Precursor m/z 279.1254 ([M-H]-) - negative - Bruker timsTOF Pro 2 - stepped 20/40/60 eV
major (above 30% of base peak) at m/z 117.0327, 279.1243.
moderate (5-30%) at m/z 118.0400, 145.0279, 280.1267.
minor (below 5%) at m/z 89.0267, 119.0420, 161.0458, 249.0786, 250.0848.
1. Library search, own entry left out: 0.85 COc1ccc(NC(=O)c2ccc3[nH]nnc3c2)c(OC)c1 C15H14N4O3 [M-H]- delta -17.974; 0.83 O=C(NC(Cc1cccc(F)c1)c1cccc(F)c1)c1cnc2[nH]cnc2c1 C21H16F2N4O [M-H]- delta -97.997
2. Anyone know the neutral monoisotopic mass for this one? 280.1324
3. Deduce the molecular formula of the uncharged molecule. C16H16N4O
4. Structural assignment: CCC(NC(=O)c1cnc2[nH]ncc2c1)c1ccccc1
